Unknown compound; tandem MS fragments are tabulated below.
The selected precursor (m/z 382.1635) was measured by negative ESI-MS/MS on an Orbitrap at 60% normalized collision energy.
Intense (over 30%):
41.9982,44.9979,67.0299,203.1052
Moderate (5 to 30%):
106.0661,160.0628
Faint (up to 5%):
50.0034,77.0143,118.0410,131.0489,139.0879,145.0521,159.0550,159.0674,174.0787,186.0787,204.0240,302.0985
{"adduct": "[M+HCOO]-", "neutral_mass": "337.1651", "precursor_ion": "C18H20N7O3-", "fragments": "203.1052 C9H11N6-; 67.0299 C3H3N2-; 41.9982 CNO-", "diagnostic_ions": "41.9982 = cyanate", "formula": "C17H19N7O", "rdbe": "12", "groups": "aniline nitrogen, urea, benzene ring, pyrazole", "smiles": "Cc1ccc(NC(=O)NCCNc2ccc(-n3cccn3)nn2)cc1"}
